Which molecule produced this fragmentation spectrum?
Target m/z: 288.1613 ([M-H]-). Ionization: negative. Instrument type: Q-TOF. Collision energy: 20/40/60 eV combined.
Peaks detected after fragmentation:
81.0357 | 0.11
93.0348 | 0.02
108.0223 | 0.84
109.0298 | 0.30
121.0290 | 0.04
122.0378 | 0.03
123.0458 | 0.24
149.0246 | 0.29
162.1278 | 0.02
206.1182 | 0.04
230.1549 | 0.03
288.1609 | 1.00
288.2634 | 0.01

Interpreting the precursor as [M-H]- gives M = 288.1613 + 1.0073, i.e. 289.1686 Da.
Mass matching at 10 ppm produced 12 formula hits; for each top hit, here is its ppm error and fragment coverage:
C17H23NO3 +2.7 ppm, 100%
C12H24ClN5O +5.7 ppm, 100%
C11H24N5O2P +6.3 ppm, 100%
Equal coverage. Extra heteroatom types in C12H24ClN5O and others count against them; C17H23NO3 stands (+2.7 ppm, RDBE 7).
Identify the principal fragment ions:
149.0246 C8H5O3-, loss of C9H17N
123.0458 C7H7O2-, loss of C10H15NO
109.0298 C6H5O2-, loss of C11H17NO
108.0223 C6H4O2-, loss of C11H18NO
81.0357 C5H5O-, loss of C12H17NO2
Parts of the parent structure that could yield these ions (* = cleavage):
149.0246 *C(=O)COc1ccccc1O
123.0458 *COc1ccccc1O
109.0298 *Oc1ccccc1O
108.0223 *Oc1ccccc1O
Record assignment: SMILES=c1ccc(O)c(OCC(=O)NC(C)C2CC3CCC2C3)c1; formula=C17H23NO3
